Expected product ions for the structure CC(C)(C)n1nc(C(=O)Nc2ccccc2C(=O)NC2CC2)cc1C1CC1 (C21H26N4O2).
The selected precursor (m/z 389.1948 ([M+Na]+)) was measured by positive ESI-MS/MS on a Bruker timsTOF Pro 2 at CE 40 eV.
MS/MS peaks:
157.038 12
199.085 100
225.064 2
276.074 15
332.141 8
333.132 96
389.194 52
CCS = 202.2
